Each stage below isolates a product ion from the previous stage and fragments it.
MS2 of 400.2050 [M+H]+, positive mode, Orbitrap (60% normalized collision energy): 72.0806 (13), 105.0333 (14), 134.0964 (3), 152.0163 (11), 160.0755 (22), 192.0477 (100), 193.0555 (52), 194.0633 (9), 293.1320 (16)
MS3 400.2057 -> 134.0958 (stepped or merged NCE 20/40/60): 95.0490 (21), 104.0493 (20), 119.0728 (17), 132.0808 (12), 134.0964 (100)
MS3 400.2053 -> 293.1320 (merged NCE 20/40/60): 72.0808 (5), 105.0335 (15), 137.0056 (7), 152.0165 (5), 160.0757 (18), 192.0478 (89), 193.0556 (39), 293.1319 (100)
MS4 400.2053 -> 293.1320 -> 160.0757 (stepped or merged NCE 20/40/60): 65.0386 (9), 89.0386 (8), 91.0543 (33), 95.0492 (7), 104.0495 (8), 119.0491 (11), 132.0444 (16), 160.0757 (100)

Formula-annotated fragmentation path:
C22H30N3O2S+ -(C13H18N2O2S)-> C9H12N+
C22H30N3O2S+ -(C7H9N)-> C15H21N2O2S+ -(C5H11NOS)-> C10H10NO+
Empirical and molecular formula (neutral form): C22H29N3O2S
Write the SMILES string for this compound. CC(C)NC(=O)CSc1ccccc1C(=O)N(C)CCN(C)c1ccccc1
